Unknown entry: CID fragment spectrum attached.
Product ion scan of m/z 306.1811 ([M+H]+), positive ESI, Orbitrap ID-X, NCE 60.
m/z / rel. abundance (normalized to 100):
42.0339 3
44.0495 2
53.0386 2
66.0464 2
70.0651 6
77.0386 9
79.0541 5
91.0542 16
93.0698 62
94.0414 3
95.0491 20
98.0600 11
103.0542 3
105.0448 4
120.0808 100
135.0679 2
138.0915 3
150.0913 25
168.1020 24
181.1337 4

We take [M+H]+, so the intact neutral weighs 306.1811 - 1.0073 = 305.1738 Da.
Tolerance 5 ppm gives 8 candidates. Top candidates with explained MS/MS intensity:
C14H25F2N3S +0.3 ppm, 68%
C16H23N3O3 -0.4 ppm, 100%
C9H23N9OS -2.6 ppm, 89%
C10H24N7O2P +3.0 ppm, 98%
C9H20FN9O2 +4.7 ppm, 98%
The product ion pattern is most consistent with C16H23N3O3 (mass error -0.4 ppm, RDBE 7).
Candidate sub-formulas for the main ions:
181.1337 C10H17N2O+, loss of C6H7NO2
150.0913 C9H12NO+, loss of C7H12N2O2
138.0915 C8H12NO+, loss of C8H12N2O2
120.0808 C8H10N+, loss of C8H14N2O3
105.0448 C6H5N2+, loss of C10H19NO3
98.0600 C5H8NO+, loss of C11H16N2O2
95.0491 C6H7O+, loss of C10H17N3O2
91.0542 C7H7+, loss of C9H17N3O3
70.0651 C4H8N+, loss of C12H16N2O3; pyrrolinium (proline/pyrrolidine immonium)
Assign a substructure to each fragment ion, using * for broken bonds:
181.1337 *N(C)Cc1ncc(C)c(OC)c1C
150.0913 *Cc1ncc(C)c(OC)c1C
138.0915 *c1ncc(C)c(OC)c1C
120.0808 *Cc1ncc(C)c(*)c1C
Note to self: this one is COc1c(C)cnc(CN(C)C(=O)C2CC(=O)N(C)C2)c1C, C16H23N3O3.
